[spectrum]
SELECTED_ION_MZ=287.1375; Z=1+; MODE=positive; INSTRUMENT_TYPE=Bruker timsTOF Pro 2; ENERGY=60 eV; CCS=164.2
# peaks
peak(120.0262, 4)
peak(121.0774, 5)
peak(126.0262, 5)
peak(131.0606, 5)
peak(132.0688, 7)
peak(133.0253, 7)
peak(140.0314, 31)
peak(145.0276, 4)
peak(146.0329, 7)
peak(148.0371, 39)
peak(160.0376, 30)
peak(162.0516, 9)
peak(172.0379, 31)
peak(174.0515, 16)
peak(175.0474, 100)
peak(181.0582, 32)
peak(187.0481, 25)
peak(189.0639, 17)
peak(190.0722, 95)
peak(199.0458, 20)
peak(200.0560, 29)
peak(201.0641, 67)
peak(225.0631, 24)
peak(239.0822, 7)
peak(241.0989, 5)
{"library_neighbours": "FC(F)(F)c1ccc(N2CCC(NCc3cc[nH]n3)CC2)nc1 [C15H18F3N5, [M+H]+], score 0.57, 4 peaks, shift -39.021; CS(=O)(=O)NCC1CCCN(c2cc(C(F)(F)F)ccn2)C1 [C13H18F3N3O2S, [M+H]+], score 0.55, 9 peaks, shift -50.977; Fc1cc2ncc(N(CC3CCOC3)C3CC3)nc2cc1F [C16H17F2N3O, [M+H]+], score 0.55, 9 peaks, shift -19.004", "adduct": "[M+H]+", "formula": "C14H17F3N2O", "fragments": "225.0631 C11H8F3N2+, 201.0641 C9H8F3N2+, 200.0560 C9H7F3N2+, 190.0722 C8H9F3N2+, 189.0639 C8H8F3N2+, 187.0481 C8H6F3N2+, 172.0379 C8H5F3N+, 160.0376 C7H5F3N+", "rdbe": "6", "groups": "amide; aniline nitrogen; benzene ring; trifluoromethyl", "smiles": "CN(C)c1ccc(C(F)(F)F)cc1NC(=O)C1CCC1"}
